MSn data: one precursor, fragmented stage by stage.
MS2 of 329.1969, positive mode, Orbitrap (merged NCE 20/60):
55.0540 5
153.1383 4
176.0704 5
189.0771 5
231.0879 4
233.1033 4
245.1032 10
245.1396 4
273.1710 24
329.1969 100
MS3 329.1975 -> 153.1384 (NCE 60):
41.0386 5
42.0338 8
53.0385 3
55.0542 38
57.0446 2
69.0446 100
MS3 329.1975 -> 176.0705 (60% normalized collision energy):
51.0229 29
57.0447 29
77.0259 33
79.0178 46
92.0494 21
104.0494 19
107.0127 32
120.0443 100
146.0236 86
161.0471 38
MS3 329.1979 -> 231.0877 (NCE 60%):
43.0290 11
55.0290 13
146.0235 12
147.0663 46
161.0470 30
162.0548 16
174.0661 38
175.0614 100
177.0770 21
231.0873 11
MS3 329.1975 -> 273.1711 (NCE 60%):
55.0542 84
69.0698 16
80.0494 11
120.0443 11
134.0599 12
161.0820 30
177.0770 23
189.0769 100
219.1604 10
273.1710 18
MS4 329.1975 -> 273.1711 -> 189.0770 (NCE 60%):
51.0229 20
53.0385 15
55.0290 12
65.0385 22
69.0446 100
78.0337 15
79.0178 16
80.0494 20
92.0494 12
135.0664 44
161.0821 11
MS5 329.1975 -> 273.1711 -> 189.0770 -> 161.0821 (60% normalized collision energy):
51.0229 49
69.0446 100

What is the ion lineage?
C18H25N4O2+ -(C7H14)-> C11H11N4O2+
C18H25N4O2+ -(C3H4O)-> C15H21N4O+ -(C6H12)-> C9H9N4O+ -(CO)-> C8H9N4+
adduct: [M+H]+
formula: C18H24N4O2
smiles: CC1CCN(c2nnc(-c3ccc4c(c3)OCCO4)n2C)CC1C
